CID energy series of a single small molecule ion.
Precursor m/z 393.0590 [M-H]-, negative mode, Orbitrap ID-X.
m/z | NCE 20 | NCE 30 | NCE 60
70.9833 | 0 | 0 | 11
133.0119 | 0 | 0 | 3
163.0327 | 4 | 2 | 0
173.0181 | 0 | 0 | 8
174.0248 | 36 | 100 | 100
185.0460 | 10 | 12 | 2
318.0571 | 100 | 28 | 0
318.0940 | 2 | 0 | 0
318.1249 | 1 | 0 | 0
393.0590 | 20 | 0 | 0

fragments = 174.0248 C9H6N2S-
formula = C18H14N6OS2
smiles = c1cccc(-c2csc(NC(=O)c3ccc(-n4nnnc4SC)cc3)n2)c1
